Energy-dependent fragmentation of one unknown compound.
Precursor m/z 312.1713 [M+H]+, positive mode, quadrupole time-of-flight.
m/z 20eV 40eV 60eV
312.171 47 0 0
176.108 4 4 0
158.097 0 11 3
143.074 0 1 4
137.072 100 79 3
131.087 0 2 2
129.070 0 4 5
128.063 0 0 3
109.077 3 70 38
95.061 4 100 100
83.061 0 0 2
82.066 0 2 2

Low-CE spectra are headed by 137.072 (C7H9N2O+); high-CE spectra are headed by 95.061 (C5H7N2+).
fragments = 158.097 C11H12N+; 137.072 C7H9N2O+; 109.077 C6H9N2+; 95.061 C5H7N2+
formula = C18H21N3O2
name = 3-(1-methyl-1H-pyrazol-3-yl)-1-{3H-spiro[2-benzofuran-1,3'-pyrrolidin]-1'-yl}propan-1-one
smiles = Cn1ccc(CCC(=O)N2CCC3(C2)OCc2ccccc23)n1
